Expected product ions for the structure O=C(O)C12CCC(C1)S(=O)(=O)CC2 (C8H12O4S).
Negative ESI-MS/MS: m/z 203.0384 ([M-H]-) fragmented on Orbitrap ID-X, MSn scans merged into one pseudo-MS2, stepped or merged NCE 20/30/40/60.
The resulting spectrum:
<pre>
(203.037,1.00) "C8H11O4S-"
(63.962,0.73) "O2S-"
(139.076,0.36) "C8H11O2-"
(78.985,0.16) "CH3O2S-"
(159.048,0.12) "C7H11O2S-"
(64.970,0.04) "HO2S-"
</pre>
